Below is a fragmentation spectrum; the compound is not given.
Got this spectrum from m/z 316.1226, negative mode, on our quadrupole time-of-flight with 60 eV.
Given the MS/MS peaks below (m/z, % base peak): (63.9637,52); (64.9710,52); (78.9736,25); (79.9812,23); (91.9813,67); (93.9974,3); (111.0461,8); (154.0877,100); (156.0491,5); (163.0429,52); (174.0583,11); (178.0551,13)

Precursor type [M-H]-; M(neutral) = 316.1226 + 1.0073 = 317.1299 Da.
Elemental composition C14H23NO5S (+0.6 ppm, RDBE 4), picked from 43 formulas within 10 ppm.
Key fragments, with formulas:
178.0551 C6H12NO3S-, loss of C8H10O2
174.0583 C7H12NO2S-, loss of C7H10O3
163.0429 C6H11O3S-, loss of C8H11NO2
154.0877 C8H12NO2-, loss of C6H10O3S
91.9813 CH2NO2S-, loss of C13H20O3
79.9812 H2NO2S-, loss of C14H20O3
78.9736 HNO2S-, loss of C14H21O3
64.9710 HO2S-, loss of C14H21NO3
63.9637 O2S-, loss of C14H22NO3
Substructure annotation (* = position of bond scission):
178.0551 *N(*)S(=O)(=O)CC1CCOCC1
174.0583 *C12CCCC1CN(S(*)(=O)=O)C2
163.0429 *S(=O)(=O)CC1CCOCC1
154.0877 *N1CC2CCCC2(C(=O)O)C1
Compound: O=S(=O)(CC1CCOCC1)N1CC2CCCC2(C(=O)O)C1; Formula: C14H23NO5S
